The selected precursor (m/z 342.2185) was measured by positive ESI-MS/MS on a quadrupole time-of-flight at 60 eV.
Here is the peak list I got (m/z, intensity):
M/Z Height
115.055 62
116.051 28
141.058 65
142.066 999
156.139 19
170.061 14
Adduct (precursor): [M+H]+. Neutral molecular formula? C20H27N3O2. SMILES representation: c1cnc2c(CC(=O)NCC3CCN(CCOC)CC3)cccc2c1.
